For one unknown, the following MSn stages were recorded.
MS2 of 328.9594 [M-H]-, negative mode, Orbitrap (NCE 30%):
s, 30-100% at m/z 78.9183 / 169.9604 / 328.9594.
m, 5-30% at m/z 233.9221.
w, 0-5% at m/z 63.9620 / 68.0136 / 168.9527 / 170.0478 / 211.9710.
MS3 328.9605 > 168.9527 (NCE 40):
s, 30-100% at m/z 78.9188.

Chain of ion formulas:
C11H10BrN2O3S- -(C5H6NO3S)-> C6H4BrN-
Q: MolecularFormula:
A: C11H11BrN2O3S
Q: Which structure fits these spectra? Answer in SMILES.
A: Cc1noc(C)c1S(=O)(=O)Nc1ccc(Br)cc1
